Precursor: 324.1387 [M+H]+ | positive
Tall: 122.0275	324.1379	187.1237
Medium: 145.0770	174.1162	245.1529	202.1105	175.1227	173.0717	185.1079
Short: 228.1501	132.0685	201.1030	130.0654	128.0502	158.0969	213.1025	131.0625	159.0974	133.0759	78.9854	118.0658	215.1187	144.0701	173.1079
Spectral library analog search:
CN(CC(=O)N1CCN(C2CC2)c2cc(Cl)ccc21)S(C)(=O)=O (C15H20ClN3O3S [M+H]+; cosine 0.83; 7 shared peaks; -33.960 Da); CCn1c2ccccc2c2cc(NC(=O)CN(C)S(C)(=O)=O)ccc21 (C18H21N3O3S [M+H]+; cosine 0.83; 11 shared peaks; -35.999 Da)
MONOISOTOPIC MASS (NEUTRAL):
323.1304
From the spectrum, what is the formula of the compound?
C15H21N3O3S
Double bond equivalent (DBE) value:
7
Which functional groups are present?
amide; sulfonamide; benzene ring; indole
Library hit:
2-(N-methylmethanesulfonamido)-N-(1-propyl-1H-indol-6-yl)acetamide
Structure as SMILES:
CCCn1ccc2ccc(NC(=O)CN(C)S(C)(=O)=O)cc21
Instrument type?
Bruker timsTOF Pro 2
Which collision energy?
20/40/60 eV combined
Collision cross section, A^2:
178.2
